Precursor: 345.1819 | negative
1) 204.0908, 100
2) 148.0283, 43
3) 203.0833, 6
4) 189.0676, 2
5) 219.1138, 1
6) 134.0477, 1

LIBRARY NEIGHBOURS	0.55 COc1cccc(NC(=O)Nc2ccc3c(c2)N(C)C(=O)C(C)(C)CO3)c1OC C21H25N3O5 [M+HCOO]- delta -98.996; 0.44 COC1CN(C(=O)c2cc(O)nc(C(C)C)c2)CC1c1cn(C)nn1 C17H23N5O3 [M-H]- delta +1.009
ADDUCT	[M-H]-
FORMULA	C19H26N2O4
PRECURSOR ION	C19H25N2O4-
GROUPS	amide, lactam, alcohol, benzene ring
SMILES	CN1C(=O)C(C)(C)COc2ccc(NC(=O)CC3(O)CCCC3)cc21
INSTRUMENT	Bruker timsTOF Pro 2
COLLISION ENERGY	40 eV
CCS	195.3
